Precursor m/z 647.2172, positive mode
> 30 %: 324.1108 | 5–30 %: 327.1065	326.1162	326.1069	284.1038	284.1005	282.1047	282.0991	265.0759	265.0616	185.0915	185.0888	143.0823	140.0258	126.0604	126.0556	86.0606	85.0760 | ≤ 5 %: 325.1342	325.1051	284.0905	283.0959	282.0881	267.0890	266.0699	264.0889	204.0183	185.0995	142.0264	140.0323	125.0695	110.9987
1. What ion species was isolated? [2M+H]+
2. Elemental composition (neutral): C15H18ClN3O3
3. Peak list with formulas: 324.1108 C15H19ClN3O3+, 143.0823 C6H11N2O2+, 140.0258 C7H7ClN+
4. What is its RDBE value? 8
5. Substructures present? amide; lactam; benzene ring; aryl chloride
6. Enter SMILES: CC(=O)NCCNC(=O)C1CC(=O)N(c2cccc(Cl)c2)C1
7. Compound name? N-(2-{[1-(3-chlorophenyl)-5-oxopyrrolidin-3-yl]formamido}ethyl)acetamide
8. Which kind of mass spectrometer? Bruker timsTOF Pro 2
9. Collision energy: 20/40/60 eV combined
10. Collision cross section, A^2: 234.8
